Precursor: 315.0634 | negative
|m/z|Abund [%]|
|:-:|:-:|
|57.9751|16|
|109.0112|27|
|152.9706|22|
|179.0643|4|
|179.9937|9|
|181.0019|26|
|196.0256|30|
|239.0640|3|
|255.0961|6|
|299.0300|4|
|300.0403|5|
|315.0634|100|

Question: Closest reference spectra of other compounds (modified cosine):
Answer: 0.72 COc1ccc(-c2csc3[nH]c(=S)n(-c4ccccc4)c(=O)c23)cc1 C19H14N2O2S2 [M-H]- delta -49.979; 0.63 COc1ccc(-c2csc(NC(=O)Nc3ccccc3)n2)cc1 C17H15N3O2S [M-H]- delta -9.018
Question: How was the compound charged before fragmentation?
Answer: [M-H]-
Question: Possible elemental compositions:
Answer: C9H18Cl2N4O4 (+0.5 ppm), C10H15F3N2O4S (+0.7 ppm), C16H16N2OS2 (+0.9 ppm), C13H17O7P (-1.6 ppm), C13H17FN2O2S2 (-2.8 ppm); 37 CHNOPSFCl formulas within 5 ppm
Question: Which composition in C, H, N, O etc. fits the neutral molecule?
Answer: C16H16N2OS2
Question: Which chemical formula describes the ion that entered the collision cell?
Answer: C16H15N2OS2-
Question: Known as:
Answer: 5-isobutyl-3-phenyl-2-thioxo-2,3-dihydrothieno[2,3-d]pyrimidin-4(1H)-one
Question: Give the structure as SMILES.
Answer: CC(C)Cc1csc2[nH]c(=S)n(-c3ccccc3)c(=O)c12
Question: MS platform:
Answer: Orbitrap ID-X
Question: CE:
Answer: NCE 20/45/60 merged
